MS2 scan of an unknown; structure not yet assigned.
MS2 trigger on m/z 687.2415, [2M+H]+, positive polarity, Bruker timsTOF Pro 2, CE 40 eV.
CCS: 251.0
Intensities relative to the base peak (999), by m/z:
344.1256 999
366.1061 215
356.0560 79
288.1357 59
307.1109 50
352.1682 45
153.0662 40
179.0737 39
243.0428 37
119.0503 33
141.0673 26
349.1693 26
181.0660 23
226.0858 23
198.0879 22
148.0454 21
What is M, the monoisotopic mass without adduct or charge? 343.1168. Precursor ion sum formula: C34H35N6O10+. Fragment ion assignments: 344.1256 C17H18N3O5+, 288.1357 C15H18N3O3+, 153.0662 C7H9N2O2+, 119.0503 C8H7O+. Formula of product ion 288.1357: C15H18N3O3+. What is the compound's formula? C17H17N3O5. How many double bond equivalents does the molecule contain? 11. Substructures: lactone, amide, benzene ring. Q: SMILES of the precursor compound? Cc1noc(COC2CN(C(=O)C3Cc4ccccc4C(=O)O3)C2)n1.
